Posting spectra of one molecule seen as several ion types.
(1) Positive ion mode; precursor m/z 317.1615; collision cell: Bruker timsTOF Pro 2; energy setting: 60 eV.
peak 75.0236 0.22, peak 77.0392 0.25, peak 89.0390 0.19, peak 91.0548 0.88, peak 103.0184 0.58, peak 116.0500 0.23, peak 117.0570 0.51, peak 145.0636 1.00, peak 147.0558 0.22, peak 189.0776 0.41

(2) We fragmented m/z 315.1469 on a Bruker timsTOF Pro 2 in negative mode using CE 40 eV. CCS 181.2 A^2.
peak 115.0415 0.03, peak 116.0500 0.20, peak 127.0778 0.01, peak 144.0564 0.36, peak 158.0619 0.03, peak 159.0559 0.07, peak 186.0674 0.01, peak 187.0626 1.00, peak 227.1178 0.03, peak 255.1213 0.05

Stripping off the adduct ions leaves 316.1542 from 317.1615 as [M+H]+; 316.1542 from 315.1469 as [M-H]-.
{"formula": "C16H20N4O3", "fragments": "from the [M-H]- precursor, 187.0626 C9H7N4O-; 158.0619 C10H8NO-; 144.0564 C8H6N3-; 115.0415 C5H7O3-", "smiles": "n1nccn1-c1ccc(C(=O)NC(C)(CC(=O)O)C(C)C)cc1"}
